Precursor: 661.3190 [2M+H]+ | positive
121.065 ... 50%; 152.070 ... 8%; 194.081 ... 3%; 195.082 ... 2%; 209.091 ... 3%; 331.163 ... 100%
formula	C16H21F3N2O2
precursor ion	C32H43F6N4O4+
smiles	COc1cccc(CNC2CCC(C(F)(F)F)N(C(C)=O)C2)c1
instrument	Bruker timsTOF Pro 2
collision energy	40 eV
ccs	235.0
